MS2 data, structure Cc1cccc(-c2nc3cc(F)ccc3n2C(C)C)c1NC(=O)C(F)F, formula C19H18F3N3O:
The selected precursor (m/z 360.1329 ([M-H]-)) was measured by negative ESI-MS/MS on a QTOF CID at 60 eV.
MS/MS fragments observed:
211.0675:6 223.0652:6 236.0639:9 238.0794:6 240.0939:11 [C14H11FN3-] 249.0709:16 250.0794:75 260.0638:9 265.0664:23 [C15H8FN3O-] 266.0739:100 [C15H9FN3O-] 278.0731:3 [C16H9FN3O-] 280.0688:18 [C16H8F2N3-]
